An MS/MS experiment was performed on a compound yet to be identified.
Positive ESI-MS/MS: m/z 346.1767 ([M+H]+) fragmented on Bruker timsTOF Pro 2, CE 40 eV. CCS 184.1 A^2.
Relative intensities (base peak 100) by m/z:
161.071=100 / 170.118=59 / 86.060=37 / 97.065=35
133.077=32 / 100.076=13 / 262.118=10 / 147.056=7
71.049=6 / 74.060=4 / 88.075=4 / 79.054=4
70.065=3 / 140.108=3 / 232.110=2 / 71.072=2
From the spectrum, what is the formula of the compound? C18H23N3O4
Which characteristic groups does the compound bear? amide; lactam; tertiary amine; benzene ring; morpholine
Structure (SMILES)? O=C1CN(C(=O)CN2CCOC3(CCCOC3)C2)c2ccccc2N1
